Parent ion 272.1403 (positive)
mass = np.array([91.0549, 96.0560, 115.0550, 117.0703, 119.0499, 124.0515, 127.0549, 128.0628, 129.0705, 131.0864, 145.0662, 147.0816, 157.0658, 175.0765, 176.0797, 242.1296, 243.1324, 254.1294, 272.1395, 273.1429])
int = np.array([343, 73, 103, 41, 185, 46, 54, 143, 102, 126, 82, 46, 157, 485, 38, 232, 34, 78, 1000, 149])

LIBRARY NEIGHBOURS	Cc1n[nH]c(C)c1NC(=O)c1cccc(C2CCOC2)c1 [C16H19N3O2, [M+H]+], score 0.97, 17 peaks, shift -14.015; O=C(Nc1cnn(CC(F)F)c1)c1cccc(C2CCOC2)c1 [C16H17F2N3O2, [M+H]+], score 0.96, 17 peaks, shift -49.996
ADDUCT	[M+H]+
CANDIDATE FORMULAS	C14H22ClNO2 (-3.3 ppm), C15H17N3O2 (+3.5 ppm), C10H15F2N7 (-9.9 ppm); 19 CHNOPSFCl formulas within 10 ppm
FORMULA	C15H17N3O2
DIAGNOSTIC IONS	91.0549 = benzyl/tropylium
SMILES	Cn1cc(NC(=O)c2cccc(C3CCOC3)c2)cn1
INSTRUMENT	Bruker timsTOF Pro 2
COLLISION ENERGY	stepped 20/40/60 eV
